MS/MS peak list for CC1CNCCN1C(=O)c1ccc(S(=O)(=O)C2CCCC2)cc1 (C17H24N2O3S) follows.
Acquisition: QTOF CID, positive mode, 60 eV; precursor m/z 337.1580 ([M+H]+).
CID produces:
187.100: 3 | 168.996: 6 | 147.068: 9 | 121.029: 100 | 104.026: 26 | 93.034: 26
76.031: 5
Collision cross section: 191.5
